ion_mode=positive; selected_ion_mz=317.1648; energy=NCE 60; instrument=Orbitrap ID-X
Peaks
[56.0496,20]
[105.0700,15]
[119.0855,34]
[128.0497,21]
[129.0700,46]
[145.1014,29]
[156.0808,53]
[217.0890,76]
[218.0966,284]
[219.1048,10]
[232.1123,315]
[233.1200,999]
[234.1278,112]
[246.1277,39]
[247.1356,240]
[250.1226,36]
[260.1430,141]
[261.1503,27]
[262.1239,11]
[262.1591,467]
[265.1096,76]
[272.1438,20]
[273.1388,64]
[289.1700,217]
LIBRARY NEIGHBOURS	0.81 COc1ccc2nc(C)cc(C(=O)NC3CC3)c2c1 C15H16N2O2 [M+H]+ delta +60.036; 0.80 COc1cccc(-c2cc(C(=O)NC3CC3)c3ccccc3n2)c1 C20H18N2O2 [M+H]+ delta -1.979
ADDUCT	[M+H]+
NEUTRAL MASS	316.1576
FORMULA	C21H20N2O
NEUTRAL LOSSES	CO (carbon monoxide) to 289.1700
SMILES	c12ccccc1nc(-c1ccc(C)cc1C)cc2C(=O)NC1CC1
